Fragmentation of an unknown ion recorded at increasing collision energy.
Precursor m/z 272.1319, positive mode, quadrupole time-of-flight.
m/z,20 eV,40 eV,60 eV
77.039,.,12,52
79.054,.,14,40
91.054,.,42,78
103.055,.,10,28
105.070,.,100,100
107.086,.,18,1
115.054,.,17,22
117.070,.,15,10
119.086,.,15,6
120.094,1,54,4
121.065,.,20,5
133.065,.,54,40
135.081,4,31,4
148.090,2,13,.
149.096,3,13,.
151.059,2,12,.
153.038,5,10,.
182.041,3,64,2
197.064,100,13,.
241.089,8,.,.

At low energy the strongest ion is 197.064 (C10H13O2S+), but at high energy 105.070 (C8H9+) outgrows it.
State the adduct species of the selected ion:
[M+H]+
What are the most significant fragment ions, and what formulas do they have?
197.064 C10H13O2S+, 182.041 C9H10O2S+, 153.038 C8H9OS+, 151.059 C9H11S+, 149.096 C10H13O+, 148.090 C10H12O+, 135.081 C9H11O+, 133.065 C9H9O+
Formula:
C13H21NO3S
Structure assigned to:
2-ethoxy-N,4-dimethyl-5-(propan-2-yl)benzene-1-sulfonamide
Best-matching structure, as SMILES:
CCOc1cc(C)c(C(C)C)cc1S(=O)(=O)NC
